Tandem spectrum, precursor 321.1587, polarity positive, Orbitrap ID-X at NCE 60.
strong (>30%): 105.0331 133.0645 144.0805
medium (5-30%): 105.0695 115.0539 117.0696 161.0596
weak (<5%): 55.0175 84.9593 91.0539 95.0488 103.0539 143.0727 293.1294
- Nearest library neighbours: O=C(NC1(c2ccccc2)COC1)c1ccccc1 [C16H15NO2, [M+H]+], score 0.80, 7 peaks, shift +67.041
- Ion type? [M+H]+
- Neutral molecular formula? C20H20N2O2
- Write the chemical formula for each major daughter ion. 161.0596 C10H9O2+, 144.0805 C10H10N+, 133.0645 C9H9O+, 115.0539 C9H7+, 105.0331 C7H5O+
- Is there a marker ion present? 105.0331 = benzoyl
- Proposed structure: O=C(CCC(=O)c1ccccc1)NCCc1c[nH]c2ccccc12
